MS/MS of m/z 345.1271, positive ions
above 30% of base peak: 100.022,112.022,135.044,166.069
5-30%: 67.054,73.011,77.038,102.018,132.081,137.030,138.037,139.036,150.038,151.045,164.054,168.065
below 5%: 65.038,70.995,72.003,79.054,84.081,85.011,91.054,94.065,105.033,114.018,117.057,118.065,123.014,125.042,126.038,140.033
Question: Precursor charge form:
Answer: [M+H]+
Question: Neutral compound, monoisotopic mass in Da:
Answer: 344.1195
Question: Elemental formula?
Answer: C18H20N2O3S
Question: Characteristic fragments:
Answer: 135.044 = methylenedioxybenzyl or methoxybenzoyl, 77.038 = phenyl
Question: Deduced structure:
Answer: Cc1csc(C2(NC(=O)Cc3ccc4c(c3)OCO4)CCCC2)n1
Question: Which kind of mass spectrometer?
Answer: Bruker timsTOF Pro 2
Question: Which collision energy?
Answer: 60 eV
Question: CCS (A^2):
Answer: 178.4
